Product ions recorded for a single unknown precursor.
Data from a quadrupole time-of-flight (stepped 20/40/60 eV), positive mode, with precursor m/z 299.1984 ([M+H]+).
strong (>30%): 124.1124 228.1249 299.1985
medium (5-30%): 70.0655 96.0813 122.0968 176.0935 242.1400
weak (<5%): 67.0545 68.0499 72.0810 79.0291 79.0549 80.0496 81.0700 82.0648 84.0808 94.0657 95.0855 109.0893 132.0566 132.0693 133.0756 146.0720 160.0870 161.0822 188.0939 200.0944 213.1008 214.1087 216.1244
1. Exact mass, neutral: 298.1906
2. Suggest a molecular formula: C16H22N6
3. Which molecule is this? N-(1-cyclopropylpiperidin-4-yl)-6-(3-methyl-1H-pyrazol-1-yl)pyridazin-3-amine
4. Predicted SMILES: C1CC1N1CCC(Nc2ccc(-n3ccc(C)n3)nn2)CC1
